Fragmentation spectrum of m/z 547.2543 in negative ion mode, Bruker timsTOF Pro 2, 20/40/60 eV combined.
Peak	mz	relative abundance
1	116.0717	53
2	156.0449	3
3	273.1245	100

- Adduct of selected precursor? [2M-H]-
- Determine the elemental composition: C15H18N2O3
- Annotated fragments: 273.1245 C15H17N2O3-, 116.0717 C5H10NO2-
- Assign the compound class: Organic acids and derivatives / Carboxylic acids and derivatives
- NPClassifier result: Amino acids and Peptides / Small peptides / Dipeptides
- Proposed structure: CC(C)C(NC(=O)Cc1c[nH]c2ccccc12)C(=O)O
- What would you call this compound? 2-[2-(1H-indol-3-yl)acetamido]-3-methylbutanoic acid
